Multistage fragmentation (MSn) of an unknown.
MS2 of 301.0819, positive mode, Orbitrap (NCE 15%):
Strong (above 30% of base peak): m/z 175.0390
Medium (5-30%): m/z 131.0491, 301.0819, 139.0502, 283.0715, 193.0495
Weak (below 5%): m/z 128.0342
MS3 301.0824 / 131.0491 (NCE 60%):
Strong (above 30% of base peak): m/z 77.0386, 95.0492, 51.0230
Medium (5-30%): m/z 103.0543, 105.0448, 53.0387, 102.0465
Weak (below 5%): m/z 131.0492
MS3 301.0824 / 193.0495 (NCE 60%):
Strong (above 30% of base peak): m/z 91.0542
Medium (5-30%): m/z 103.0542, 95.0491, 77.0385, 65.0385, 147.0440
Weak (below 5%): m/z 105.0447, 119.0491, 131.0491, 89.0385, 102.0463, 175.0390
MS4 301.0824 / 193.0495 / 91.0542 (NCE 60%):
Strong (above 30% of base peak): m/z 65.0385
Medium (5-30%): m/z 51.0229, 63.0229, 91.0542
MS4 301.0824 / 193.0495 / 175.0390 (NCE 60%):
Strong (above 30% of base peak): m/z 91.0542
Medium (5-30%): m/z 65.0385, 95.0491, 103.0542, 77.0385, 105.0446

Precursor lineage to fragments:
C15H13N2O5+, minus C6H6N2O4 gives C9H7O+
Question: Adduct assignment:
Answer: [M+H]+
Question: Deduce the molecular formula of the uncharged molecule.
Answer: C15H12N2O5
Question: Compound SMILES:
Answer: Cc1ocnc1C(=O)NCc1c(C(=O)O)oc2ccccc12
